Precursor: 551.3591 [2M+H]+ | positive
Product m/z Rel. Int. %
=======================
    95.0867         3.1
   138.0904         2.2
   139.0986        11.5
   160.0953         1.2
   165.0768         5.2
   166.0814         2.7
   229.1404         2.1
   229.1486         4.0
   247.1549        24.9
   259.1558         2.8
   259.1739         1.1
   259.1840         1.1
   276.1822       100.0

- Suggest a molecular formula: C14H21N5O
- Assign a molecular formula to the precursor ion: C28H43N10O2+
- Give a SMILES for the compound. O=C(Nc1cc2n(n1)CCNC2)C1NCC12CCCC2
- Known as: N-{4H,5H,6H,7H-pyrazolo[1,5-a]pyrazin-2-yl}-2-azaspiro[3.4]octane-1-carboxamide
- Instrument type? Bruker timsTOF Pro 2
- Energy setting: stepped 20/40/60 eV
